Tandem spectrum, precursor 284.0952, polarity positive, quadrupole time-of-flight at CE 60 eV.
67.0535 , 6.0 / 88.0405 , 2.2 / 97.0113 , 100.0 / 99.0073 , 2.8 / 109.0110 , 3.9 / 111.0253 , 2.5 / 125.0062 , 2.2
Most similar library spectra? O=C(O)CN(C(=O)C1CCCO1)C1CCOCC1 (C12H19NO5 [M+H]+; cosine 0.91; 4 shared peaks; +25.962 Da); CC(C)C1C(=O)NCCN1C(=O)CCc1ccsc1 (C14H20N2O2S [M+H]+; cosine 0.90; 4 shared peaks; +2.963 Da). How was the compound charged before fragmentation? [M+H]+. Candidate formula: C13H17NO4S. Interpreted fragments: 109.0110 C6H5S+, 97.0113 C5H5S+, 67.0535 C5H7+. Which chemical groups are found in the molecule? carboxylic acid; amide; thiophene. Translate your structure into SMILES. O=C(O)CN(C(=O)Cc1cccs1)C1CCOCC1. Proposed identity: 2-[N-(oxan-4-yl)-2-(thiophen-2-yl)acetamido]acetic acid.
